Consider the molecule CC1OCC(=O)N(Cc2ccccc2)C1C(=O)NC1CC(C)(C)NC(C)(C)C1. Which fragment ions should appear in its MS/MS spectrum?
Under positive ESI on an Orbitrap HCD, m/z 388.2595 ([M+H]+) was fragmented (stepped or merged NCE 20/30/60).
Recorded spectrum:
peak_mz;abundance (%);assignment
91.0539;100;C7H7+
388.2594;54;C22H34N3O3+
123.1165;41;C9H15+
58.0649;31;C3H8N+
204.1017;25;C12H14NO2+
315.1704;24;C18H23N2O3+
81.0695;22;C6H9+
84.0804;11;C5H10N+
371.2323;4;C22H31N2O3+
95.0852;3;C7H11+
126.0545;3;C6H8NO2+
326.1468;3;
57.0696;3;C4H9+
249.1235;3;C13H17N2O3+
169.0607;3;C7H9N2O3+
67.0539;3;C5H7+
209.0919;2;C10H13N2O3+
